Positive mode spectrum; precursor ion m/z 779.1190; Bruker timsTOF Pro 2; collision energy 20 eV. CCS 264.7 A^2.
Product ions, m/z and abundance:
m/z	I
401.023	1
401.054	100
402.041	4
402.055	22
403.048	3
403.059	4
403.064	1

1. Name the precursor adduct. [2M+Na]+
2. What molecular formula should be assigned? C18H13F3N2O2S
3. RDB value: 12
